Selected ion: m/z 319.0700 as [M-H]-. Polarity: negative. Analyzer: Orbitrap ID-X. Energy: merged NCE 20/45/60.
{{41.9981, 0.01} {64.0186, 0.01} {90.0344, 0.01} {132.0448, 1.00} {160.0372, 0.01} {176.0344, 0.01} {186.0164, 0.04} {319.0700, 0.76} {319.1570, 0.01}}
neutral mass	320.0773
formula	C16H11F3N2O2
smiles	C(F)(F)(F)c1ccc(NC(=O)c2cc3nc(C)ccc3o2)cc1
